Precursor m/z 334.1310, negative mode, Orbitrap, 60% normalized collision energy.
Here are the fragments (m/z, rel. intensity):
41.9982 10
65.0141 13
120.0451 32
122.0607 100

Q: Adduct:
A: [M-H]-
Q: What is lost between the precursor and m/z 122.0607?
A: C11H8N4O
Q: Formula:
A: C18H17N5O2
Q: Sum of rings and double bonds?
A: 13
Q: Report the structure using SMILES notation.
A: Cc1ccc(O)cc1Nc1ccnc(Nc2cccc(C(N)=O)c2)n1
Q: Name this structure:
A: Lck inhibitor 2
